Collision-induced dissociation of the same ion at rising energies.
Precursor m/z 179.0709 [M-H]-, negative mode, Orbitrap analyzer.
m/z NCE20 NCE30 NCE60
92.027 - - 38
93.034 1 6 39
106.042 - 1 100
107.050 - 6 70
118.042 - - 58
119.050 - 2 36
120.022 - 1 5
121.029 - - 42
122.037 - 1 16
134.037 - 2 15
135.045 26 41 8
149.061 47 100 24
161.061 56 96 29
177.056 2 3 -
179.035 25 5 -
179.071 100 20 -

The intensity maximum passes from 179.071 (C10H11O3-) at low energy to 106.042 (C7H6O-) at high energy.
- For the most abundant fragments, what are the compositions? 161.061 C10H9O2-; 149.061 C9H9O2-; 135.045 C8H7O2-; 134.037 C8H6O2-; 122.037 C7H6O2-; 121.029 C7H5O2-; 119.050 C8H7O-; 118.042 C8H6O-
- Neutral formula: C10H12O3
- Structure, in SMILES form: Oc1ccc(C(C)=O)cc1CCO
